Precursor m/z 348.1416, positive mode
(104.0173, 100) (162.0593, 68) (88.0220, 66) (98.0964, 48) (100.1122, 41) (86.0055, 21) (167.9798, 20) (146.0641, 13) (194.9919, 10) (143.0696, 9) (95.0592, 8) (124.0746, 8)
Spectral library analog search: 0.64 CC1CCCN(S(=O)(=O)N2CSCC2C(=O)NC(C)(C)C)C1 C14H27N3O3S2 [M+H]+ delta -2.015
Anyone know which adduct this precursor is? [M+H]+
Formula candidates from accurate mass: C14H22F5NOS (+0.3 ppm), C12H25ClF2N3O2P (+0.7 ppm), C11H26FN3O4S2 (-1.6 ppm), C14H25N3O3S2 (+1.7 ppm), C10H27ClN5O2PS (+9.1 ppm); 68 CHNOPSFCl formulas within 10 ppm
So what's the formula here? C14H25N3O3S2
Annotation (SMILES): O=C(NCC1CC1)C1CSCN1S(=O)(=O)N1CCCCCC1
Instrument: Bruker timsTOF Pro 2
CE: 40 eV
CCS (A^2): 178.0
